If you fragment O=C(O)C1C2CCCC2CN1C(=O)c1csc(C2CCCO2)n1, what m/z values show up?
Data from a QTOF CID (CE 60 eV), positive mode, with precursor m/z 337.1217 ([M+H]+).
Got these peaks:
mz,intensity
71.0495,100
182.0274,44
110.0968,24
111.9853,6
81.0704,5
184.0224,3
93.0699,2
77.0385,2
Ion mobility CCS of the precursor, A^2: 179.0
